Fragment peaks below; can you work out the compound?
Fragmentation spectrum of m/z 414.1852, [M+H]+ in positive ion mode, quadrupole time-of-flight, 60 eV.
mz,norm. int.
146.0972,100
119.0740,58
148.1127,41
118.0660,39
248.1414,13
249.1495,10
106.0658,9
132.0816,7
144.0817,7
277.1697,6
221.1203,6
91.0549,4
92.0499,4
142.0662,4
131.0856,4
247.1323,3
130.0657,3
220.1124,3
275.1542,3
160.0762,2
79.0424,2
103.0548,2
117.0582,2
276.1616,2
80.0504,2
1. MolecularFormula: C22H27N3O3S
2. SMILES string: CN(C)S(=O)(=O)c1cccc2c1CCN(C(=O)C1(c3cccnc3)CCCC1)C2
